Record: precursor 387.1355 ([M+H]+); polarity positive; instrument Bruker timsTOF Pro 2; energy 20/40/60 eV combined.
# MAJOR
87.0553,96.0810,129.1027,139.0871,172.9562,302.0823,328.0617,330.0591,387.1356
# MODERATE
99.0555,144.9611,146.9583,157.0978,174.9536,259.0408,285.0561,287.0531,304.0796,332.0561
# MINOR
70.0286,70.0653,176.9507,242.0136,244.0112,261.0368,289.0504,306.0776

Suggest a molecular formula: C17H24Cl2N4O2
Give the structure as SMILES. CC(C)NC(=O)NCCN1CCC(NC(=O)c2cc(Cl)cc(Cl)c2)C1
